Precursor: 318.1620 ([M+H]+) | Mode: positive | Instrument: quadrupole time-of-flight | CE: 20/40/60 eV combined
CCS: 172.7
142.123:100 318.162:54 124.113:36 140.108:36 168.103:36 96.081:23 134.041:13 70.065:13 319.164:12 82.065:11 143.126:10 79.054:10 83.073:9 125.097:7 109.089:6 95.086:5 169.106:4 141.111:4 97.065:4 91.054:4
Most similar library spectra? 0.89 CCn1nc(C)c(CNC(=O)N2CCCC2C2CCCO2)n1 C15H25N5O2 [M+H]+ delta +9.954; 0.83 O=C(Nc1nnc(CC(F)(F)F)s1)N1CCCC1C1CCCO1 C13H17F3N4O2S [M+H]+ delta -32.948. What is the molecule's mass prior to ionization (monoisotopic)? 317.1540. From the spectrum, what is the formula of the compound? C17H20FN3O2. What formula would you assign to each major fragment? 142.123 C8H16NO+, 140.108 C8H14NO+, 124.113 C8H14N+. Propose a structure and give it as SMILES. N#Cc1ccc(F)c(CNC(=O)N2CCCC2C2CCCO2)c1.
